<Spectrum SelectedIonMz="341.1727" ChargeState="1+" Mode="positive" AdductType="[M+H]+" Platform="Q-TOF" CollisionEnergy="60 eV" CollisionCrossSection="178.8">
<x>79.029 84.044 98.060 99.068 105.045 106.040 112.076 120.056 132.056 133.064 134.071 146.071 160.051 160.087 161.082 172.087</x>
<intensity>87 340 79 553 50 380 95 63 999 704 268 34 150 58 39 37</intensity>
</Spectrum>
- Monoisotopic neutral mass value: 340.1648
- Calculated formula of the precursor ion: C17H21N6O2+
- Deduce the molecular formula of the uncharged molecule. C17H20N6O2
- Double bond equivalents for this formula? 11
- Anyone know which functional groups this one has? tertiary amine, morpholine, imidazole, pyrimidine
- Structure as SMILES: CC1OCCN(Cc2cn3cccnc3n2)C1c1nc(C2CC2)no1
